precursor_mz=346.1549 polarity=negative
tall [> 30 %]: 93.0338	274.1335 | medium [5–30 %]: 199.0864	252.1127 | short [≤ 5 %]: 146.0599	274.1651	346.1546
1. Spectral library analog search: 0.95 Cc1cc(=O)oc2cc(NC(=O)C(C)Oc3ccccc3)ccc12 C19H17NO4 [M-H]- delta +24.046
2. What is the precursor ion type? [M-H]-
3. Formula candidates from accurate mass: C12H27ClFN3O5 (-0.4 ppm), C21H21N3O2 (-3.5 ppm), C17H17N9 (+4.3 ppm); 26 CHNOPSFCl formulas within 5 ppm
4. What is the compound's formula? C21H21N3O2
5. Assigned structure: CC(Oc1ccccc1)C(=O)Nc1cccc(-c2cnc3n2CCC3)c1
6. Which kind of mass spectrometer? Orbitrap ID-X
7. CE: NCE 30
